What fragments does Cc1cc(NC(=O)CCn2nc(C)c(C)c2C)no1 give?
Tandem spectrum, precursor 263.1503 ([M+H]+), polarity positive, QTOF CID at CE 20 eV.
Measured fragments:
153.067 100
165.103 85
111.092 59
99.056 15
263.151 12
111.056 8
135.056 5
108.045 4
Ion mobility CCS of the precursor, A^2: 162.7
